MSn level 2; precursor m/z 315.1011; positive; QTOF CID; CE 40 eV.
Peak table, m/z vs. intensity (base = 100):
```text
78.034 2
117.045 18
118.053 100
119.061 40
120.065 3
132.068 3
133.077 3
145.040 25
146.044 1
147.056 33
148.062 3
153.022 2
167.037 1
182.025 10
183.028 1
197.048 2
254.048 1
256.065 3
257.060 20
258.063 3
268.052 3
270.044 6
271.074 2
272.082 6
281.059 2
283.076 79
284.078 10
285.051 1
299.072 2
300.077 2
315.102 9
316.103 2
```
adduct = [M+H]+
formula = C16H15ClN4O
smiles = CN(C)c1ccc(Cl)cc1NC(=O)c1ccc2nccn2c1
